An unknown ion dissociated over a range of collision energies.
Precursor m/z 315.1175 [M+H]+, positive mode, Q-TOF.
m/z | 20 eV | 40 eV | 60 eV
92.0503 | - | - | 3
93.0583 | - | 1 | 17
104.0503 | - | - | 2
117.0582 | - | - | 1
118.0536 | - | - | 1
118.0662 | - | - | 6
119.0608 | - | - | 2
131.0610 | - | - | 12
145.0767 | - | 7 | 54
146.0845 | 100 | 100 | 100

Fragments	146.0845 C9H10N2+; 145.0767 C9H9N2+; 131.0610 C8H7N2+
Formula	C17H18N2O2S
Smiles	COCc1ccc(S(=O)Cc2cn3c(C)cccc3n2)cc1
